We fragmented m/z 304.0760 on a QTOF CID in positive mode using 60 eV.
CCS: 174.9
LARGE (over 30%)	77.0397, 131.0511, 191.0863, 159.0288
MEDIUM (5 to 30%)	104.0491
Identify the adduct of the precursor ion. [M+H-NH3]+. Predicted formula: C14H16N4O3S. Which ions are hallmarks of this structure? 77.0397 = phenyl. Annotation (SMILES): COc1cccc(-n2ccnc2SCCC(=O)NC(N)=O)c1.
